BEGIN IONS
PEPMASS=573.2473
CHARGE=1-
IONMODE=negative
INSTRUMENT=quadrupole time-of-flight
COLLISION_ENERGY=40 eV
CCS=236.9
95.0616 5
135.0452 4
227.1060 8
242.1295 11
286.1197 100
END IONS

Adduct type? [2M-H]-
Which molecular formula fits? C15H17N3O3
Annotate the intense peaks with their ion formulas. 286.1197 C15H16N3O3-, 242.1295 C14H16N3O-, 95.0616 C5H7N2-
Predicted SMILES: Cc1cc(C(=O)NCCc2ccc(C(=O)O)cc2)n(C)n1
Compound: 4-{2-[(1,3-dimethyl-1H-pyrazol-5-yl)formamido]ethyl}benzoic acid
